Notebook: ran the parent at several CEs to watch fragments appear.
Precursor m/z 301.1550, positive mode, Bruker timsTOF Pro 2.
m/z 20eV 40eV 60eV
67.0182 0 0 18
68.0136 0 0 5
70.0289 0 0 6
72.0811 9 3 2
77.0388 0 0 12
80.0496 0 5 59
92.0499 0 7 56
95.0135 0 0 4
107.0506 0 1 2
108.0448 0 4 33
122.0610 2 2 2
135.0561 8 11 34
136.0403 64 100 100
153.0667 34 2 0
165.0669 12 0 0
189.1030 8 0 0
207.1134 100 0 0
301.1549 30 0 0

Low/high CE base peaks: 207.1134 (C11H15N2O2+) / 136.0403 (C7H6NO2+).
Adduct: [M+H]+
Fragments: 207.1134 C11H15N2O2+, 165.0669 C8H9N2O2+, 153.0667 C7H9N2O2+, 136.0403 C7H6NO2+, 135.0561 C7H7N2O+, 108.0448 C6H6NO+, 92.0499 C6H6N+, 80.0496 C5H6N+
Formula: C17H20N2O3
Smiles: c1(=O)cc(C)[nH]cc1C(=O)NCC(CC)Oc1ccccc1
